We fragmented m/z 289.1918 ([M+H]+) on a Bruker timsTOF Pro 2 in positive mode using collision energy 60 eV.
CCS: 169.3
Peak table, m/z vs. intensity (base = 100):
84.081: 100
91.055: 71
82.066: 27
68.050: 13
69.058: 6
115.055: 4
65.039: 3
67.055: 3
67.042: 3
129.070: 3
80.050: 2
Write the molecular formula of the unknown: C17H24N2O2
Structure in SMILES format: CC1(O)CCN(C(=O)NCC2CC(c3ccccc3)C2)C1
